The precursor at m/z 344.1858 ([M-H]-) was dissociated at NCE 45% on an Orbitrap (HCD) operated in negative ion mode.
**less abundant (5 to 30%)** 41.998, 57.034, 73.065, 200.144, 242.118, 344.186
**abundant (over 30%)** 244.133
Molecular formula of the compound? C20H27NO4. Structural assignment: CC(C)(C)OC(=O)N1CCC2(CC1)CC(CC(=O)O)c1ccccc12.
